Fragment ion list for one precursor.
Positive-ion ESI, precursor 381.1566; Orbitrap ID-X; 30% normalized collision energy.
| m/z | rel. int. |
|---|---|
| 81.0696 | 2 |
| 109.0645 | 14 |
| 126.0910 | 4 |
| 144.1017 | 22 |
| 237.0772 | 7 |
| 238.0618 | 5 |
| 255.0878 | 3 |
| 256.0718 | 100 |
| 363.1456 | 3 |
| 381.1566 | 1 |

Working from [M+H]+: M = 381.1566 - 1.0073 = 380.1493 Da.
For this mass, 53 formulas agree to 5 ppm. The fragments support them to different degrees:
C12H22ClFN8O3 +1.5 ppm, 100%
C18H25N2O5P -2.1 ppm, 100%
C20H20N4O4 +2.3 ppm, 100%
Equal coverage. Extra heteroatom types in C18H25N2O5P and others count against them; C20H20N4O4 stands (+2.3 ppm, RDBE 13).
Interpreting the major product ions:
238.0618 C13H8N3O2+, loss of C7H13NO2
237.0772 C13H9N4O+, loss of C7H12O3
144.1017 C7H14NO2+, loss of C13H7N3O2
126.0910 C7H12NO+, loss of C13H9N3O3
109.0645 C7H9O+, loss of C13H12N4O3
Candidate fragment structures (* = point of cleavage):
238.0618 *C(=O)c1c[nH]n2c(=O)cc(-c3ccccc3)nc12
144.1017 *NC1CCCCC1C(=O)O
109.0645 *C(=O)C1CCCCC1*
Compound: C1CCCC(NC(=O)c2c[nH]n3c(=O)cc(-c4ccccc4)nc23)C1C(=O)O; Formula: C20H20N4O4
